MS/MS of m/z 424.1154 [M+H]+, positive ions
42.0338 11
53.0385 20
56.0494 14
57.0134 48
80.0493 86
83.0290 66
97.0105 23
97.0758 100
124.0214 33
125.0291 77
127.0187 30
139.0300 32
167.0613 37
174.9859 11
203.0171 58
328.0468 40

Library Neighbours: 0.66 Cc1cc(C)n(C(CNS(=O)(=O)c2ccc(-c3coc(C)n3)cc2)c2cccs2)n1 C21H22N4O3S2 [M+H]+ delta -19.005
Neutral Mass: 423.1087
Formula: C19H22FN3O3S2
Smiles: CCOc1ccc(S(=O)(=O)NCC(c2ccsc2)n2nc(C)cc2C)cc1F
Instrument: Orbitrap ID-X, MSn scans merged into one pseudo-MS2
Collision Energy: stepped or merged NCE 20/30/40/60
